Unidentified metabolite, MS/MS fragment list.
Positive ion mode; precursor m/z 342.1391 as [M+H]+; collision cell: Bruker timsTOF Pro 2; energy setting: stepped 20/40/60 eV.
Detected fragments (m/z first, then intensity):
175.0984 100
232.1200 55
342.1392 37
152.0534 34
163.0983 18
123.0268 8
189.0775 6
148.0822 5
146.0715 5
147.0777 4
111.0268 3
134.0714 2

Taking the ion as [M+H]+, the neutral mass is 342.1391 - 1.0073 = 341.1318 Da.
My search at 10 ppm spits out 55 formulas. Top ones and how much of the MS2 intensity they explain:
C14H20FN5O2S -1.0 ppm, 96%
C17H19N5OS +2.3 ppm, 96%
C14H23N5OS2 -7.6 ppm, 96%
C14H23N5OS2 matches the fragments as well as C17H19N5OS; still, the formula is C17H19N5OS (+2.3 ppm, RDBE 11).
Product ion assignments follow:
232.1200 C11H14N5O+, loss of C6H6S
189.0775 C9H9N4O+, loss of C8H11NS
175.0984 C9H11N4+, loss of C8H9NOS
163.0983 C8H11N4+, loss of C9H9NOS
152.0534 C8H10NS+, loss of C9H10N4O
146.0715 C8H8N3+, loss of C9H12N2OS
123.0268 C7H7S+, loss of C10H13N5O
Annotation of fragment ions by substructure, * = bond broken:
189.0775 *C(=O)Nc1cnc2c(c1)c(C)nn2C
163.0983 *Nc1cnc2c(c1)c(C)nn2C
152.0534 *CN1CCc2sccc2C1
146.0715 *c1cnc2c(c1)c(C)nn2C
With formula C17H19N5OS, the structure that explains the spectrum is Cc1nn(C)c2ncc(NC(=O)CN3CCc4sccc4C3)cc12.
